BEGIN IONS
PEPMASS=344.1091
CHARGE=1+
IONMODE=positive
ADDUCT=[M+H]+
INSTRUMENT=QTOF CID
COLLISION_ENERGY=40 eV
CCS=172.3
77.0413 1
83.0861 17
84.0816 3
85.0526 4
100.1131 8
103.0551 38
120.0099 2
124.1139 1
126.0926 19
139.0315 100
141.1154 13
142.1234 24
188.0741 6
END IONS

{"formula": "C16H22ClNO3S", "groups": "amide, sulfone, benzene ring, pyrrolidine, aryl chloride", "smiles": "O=S(=O)(CC(=O)N1CCCC1(C)C)C(C)c1ccc(Cl)cc1"}
